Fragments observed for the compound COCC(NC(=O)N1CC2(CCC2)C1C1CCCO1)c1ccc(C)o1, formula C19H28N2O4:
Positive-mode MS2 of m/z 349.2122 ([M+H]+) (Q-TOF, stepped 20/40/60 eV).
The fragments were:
267.171[100] 211.145[79] 139.076[79] 109.065[56]
194.118[49] 168.139[33] 151.112[30] 81.071[25]
79.055[25] 97.065[17] 150.128[17] 77.039[12]
